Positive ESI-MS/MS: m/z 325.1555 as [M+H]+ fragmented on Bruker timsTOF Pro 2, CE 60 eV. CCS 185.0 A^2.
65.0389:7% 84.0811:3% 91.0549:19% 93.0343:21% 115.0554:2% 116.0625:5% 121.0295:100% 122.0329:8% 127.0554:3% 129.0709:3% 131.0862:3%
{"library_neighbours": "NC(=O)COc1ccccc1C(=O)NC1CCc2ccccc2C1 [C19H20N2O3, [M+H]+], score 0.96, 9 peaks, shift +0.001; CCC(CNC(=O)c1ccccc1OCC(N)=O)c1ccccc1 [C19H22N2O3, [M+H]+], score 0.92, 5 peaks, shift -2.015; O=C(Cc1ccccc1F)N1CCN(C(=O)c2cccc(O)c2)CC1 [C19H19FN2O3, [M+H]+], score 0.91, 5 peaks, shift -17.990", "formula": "C19H20N2O3", "rdbe": "11", "smiles": "NC(=O)COc1ccccc1C(=O)NC1CC(c2ccccc2)C1", "name": "2-(carbamoylmethoxy)-N-[(1r,3r)-3-phenylcyclobutyl]benzamide"}
